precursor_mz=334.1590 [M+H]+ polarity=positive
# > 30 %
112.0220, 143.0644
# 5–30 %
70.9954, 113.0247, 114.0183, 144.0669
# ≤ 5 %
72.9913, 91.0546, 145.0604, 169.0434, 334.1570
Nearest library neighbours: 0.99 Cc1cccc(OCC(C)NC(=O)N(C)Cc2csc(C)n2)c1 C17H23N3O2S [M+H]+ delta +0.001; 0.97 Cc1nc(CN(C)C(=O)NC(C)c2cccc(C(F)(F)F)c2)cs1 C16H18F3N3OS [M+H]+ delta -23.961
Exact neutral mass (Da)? 333.1511
Formula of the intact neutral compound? C17H23N3O2S
Note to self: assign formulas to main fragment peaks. 143.0644 C6H11N2S+, 112.0220 C5H6NS+
Annotated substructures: urea; benzene ring; thiazole
Any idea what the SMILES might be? c1sc(C)nc1CN(C)C(=O)NC(C)COc1ccccc1C
State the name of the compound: 3-methyl-3-[(2-methyl-1,3-thiazol-4-yl)methyl]-1-[1-(2-methylphenoxy)propan-2-yl]urea
Instrument: Bruker timsTOF Pro 2
CE: stepped 20/40/60 eV
Collision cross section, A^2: 177.0
